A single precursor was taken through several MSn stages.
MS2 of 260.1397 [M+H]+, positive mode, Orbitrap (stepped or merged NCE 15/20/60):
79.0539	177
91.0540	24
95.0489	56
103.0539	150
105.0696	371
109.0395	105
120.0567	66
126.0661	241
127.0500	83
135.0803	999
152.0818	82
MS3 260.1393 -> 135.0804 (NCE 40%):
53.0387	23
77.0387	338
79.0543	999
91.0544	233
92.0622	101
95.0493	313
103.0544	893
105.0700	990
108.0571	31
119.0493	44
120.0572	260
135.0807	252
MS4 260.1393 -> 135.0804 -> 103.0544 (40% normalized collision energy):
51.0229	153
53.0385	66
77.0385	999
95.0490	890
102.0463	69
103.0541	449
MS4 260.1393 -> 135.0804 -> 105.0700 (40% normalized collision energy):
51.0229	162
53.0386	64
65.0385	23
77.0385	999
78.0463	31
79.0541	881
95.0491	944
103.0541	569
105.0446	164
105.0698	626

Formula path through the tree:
C14H18N3O2+ -(C5H7N3O)-> C9H11O+ -(CH4O)-> C8H7+
C14H18N3O2+ -(C5H7N3O)-> C9H11O+ -(CH2O)-> C8H9+
1. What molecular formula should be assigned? C14H17N3O2
2. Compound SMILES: COc1ccc(C(C)NC(=O)c2ccn(C)n2)cc1
